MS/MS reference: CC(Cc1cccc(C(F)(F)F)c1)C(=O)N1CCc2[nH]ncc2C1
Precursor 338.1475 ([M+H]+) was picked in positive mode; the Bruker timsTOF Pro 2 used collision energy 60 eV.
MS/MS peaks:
Product m/z | 122.0717 | 159.0425 | 95.0606 | 80.0498 | 141.0514 | 109.0453 | 91.0548 | 107.0608 | 167.0677 | 68.0497 | 127.0357 | 147.0609
Intensity | 1000 | 878 | 416 | 392 | 359 | 181 | 176 | 127 | 115 | 78 | 71 | 59
annotation | C6H8N3+ | C8H6F3+ | C5H7N2+ | C5H6N+ | C8H7F2+ | C7H6F+ | C7H7+ | C6H7N2+ | - | C4H6N+ | C7H5F2+ | C10H8F+
